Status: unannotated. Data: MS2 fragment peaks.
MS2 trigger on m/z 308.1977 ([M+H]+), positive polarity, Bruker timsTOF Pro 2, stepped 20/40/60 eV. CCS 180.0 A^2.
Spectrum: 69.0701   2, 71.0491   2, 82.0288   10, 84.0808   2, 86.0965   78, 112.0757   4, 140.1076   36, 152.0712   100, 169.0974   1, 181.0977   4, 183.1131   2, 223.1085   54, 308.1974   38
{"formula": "C16H25N3O3", "rdbe": "6", "name": "3-methyl-N-[3-oxo-3-(piperidin-1-yl)propyl]-5-(propan-2-yl)-1,2-oxazole-4-carboxamide", "smiles": "Cc1noc(C(C)C)c1C(=O)NCCC(=O)N1CCCCC1"}
